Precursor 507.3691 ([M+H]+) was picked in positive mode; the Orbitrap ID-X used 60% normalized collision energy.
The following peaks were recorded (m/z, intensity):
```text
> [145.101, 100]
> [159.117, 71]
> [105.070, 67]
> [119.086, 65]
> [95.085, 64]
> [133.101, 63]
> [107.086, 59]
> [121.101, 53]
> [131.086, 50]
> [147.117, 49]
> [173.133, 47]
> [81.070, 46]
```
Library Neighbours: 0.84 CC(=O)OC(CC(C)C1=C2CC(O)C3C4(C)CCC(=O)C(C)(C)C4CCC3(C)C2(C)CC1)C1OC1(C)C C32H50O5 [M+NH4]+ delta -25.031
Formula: C30H50O6
Rdbe: 6
Class: Lipids and lipid-like molecules > Prenol lipids
Np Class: Terpenoids / Triterpenoids / Oleanane triterpenoids
Smiles: CC1(C)CC2C3=CCC4C5(C)CCC(O)C(C)(CO)C5CCC4(C)C3(C)CC(O)C2(CO)C(O)C1O
Reported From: Gymnema sylvestre, Camellia sasanqua, Camellia oleifera, Aesculus indica and others
